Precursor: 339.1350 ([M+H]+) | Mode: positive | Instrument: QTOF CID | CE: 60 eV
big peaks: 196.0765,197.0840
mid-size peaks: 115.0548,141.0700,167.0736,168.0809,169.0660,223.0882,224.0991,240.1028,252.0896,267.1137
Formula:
C19H18N2O4
Major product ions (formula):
267.1137 C16H15N2O2+; 197.0840 C13H11NO+; 196.0765 C13H10NO+; 168.0809 C12H10N+; 167.0736 C12H9N+
Functional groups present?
carboxylic acid, amide, benzene ring, pyridine
Assigned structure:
O=C(NC1CC(C(=O)O)C1)c1cncc(-c2ccc3c(c2)CCO3)c1
